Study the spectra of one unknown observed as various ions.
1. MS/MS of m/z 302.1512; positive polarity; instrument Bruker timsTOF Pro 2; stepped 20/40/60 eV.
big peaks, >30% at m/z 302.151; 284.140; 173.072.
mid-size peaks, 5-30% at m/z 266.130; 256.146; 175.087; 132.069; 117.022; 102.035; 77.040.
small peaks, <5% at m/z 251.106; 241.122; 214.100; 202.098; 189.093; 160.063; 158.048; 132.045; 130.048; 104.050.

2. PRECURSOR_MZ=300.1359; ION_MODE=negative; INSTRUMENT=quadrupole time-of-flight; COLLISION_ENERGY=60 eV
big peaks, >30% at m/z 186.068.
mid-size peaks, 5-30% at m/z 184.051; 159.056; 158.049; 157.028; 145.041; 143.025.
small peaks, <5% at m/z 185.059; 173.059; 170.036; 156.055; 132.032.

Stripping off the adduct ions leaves 301.1439 from 302.1512 as [M+H]+; 301.1432 from 300.1359 as [M-H]-.
Determine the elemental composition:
C16H19N3O3
Product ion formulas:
from the [M+H]+ precursor, 284.140 C16H18N3O2+; 256.146 C15H18N3O+; 175.087 C10H11N2O+; 173.072 C10H9N2O+; 77.040 C6H5+
Can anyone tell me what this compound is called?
rac-(3R,4R)-1-(6-methoxy-3-methylquinoxalin-2-yl)-4-methylpyrrolidine-3-carboxylic acid
Tentative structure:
Cc1nc2cc(OC)ccc2nc1N1CC(C)C(C(=O)O)C1
